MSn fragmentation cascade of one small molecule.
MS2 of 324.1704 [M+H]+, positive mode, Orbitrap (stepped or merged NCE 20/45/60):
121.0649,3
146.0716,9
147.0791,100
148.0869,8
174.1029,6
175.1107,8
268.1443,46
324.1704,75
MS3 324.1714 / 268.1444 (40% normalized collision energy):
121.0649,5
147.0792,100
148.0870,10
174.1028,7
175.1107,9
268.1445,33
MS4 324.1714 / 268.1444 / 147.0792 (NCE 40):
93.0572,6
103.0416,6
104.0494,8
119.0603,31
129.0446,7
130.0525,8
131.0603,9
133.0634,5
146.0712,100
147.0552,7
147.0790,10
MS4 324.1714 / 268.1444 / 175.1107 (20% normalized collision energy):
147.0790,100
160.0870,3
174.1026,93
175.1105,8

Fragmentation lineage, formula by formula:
C19H22N3O2+, minus C3H4O gives C16H18N3O+, minus C8H9O gives C8H9N3+
1. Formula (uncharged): C19H21N3O2
2. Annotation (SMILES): CCC(=O)N=c1n(C)c2ccccc2n1CCOc1ccccc1
